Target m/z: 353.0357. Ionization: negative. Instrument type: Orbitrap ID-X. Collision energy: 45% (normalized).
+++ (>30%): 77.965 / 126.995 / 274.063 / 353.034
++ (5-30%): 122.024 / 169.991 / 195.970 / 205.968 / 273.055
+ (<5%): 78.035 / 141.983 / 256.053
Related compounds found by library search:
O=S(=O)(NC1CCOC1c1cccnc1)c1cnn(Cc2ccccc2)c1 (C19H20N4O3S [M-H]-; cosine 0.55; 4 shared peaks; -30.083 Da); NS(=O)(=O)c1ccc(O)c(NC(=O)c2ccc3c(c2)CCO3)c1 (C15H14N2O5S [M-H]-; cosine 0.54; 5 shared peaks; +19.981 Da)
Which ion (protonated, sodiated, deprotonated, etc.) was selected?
[M-H]-
Which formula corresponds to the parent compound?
C15H15ClN2O4S
Compound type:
Anilides
Give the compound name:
Xipamide
2D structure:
Cc1cccc(C)c1NC(=O)c1cc(S(N)(=O)=O)c(Cl)cc1O
